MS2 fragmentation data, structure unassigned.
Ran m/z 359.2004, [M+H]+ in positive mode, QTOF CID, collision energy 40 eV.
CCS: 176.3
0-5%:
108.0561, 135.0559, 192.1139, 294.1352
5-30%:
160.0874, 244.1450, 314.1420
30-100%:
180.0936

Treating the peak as [M+H]+ leaves a neutral of 359.2004 - 1.0073 = 358.1931 Da.
Formula: C18H23FN6O, +3.9 ppm, RDBE 10 (one of 52 candidates at 10 ppm).
With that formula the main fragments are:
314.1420 C16H17FN5O+, loss of dimethylamine or ethylamine (C2H7N)
244.1450 C14H18N3O+, loss of C4H6FN3
180.0936 C9H11FN3+, loss of C9H13N3O
160.0874 C9H10N3+, loss of C9H14FN3O
135.0559 C7H7N2O+, loss of C11H17FN4
Answer: C18H23FN6O, CN(C)C(=O)c1ccc(N(C)CC2CC(F)CN2c2ccncn2)nc1
